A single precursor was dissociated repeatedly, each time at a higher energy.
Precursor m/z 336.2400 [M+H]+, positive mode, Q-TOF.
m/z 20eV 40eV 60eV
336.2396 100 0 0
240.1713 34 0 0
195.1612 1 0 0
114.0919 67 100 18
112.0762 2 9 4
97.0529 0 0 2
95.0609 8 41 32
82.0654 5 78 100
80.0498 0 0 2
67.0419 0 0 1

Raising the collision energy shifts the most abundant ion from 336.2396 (C17H30N5O2+) to 82.0654 (C5H8N+).
- Write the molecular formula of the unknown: C17H29N5O2
- Enter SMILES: COC1CC(C(=O)N2CCCN(Cc3cnn(C)c3)CC2)N(C)C1
- Compound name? 1-[(2S,4S)-4-methoxy-1-methylpyrrolidine-2-carbonyl]-4-[(1-methyl-1H-pyrazol-4-yl)methyl]-1,4-diazepane
